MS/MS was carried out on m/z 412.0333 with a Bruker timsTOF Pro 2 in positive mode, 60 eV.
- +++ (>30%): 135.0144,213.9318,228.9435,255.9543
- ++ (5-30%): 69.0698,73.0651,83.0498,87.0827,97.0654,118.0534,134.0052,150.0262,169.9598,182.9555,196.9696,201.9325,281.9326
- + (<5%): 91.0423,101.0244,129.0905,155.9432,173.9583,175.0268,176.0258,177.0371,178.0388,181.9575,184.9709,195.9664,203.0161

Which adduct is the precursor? [M+H]+
Provide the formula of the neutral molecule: C16H18BrN3O3S
Predicted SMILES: c1nc(-c2csc(NC(=O)CC(C)(C)CC(=O)OC)n2)ccc1Br
